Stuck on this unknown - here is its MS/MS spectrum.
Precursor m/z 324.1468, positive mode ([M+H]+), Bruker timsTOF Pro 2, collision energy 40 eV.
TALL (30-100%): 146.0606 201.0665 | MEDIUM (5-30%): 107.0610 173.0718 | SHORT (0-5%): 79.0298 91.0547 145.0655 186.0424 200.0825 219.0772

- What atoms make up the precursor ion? C17H18N5O2+
- Which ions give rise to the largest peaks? 201.0665 C11H9N2O2+, 173.0718 C10H9N2O+, 107.0610 C6H7N2+
- Suggest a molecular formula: C17H17N5O2
- How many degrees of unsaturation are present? 12
- Which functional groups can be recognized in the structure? amide; methoxy; benzene ring; pyrazole
- SMILES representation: c1cc(-c2cc(C(=O)NC(C)c3cnccn3)[nH]n2)ccc1OC
